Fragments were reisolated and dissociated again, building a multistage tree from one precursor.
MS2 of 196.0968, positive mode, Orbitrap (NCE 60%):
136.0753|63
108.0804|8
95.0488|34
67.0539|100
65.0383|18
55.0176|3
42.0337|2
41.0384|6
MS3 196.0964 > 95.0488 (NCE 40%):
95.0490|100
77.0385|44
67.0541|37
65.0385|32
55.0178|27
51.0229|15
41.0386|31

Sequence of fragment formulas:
C10H14NO3+ -(C4H7NO2)-> C6H7O+
ADDUCT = [M+H]+
FORMULA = C10H13NO3
SMILES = Cc1nc2c(o1)CCCC2CC(=O)O
